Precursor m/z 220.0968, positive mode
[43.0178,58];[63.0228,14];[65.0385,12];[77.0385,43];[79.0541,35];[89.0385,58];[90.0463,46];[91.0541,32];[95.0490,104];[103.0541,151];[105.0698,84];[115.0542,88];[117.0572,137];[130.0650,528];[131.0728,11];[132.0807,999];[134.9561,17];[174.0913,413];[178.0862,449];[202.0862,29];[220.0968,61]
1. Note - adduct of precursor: [M+H]+
2. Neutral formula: C12H13NO3
3. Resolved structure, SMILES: CC(=O)N1Cc2ccccc2CC1C(=O)O
4. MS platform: Orbitrap ID-X, MSn scans merged into one pseudo-MS2
5. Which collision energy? stepped or merged NCE 15/20/40/60
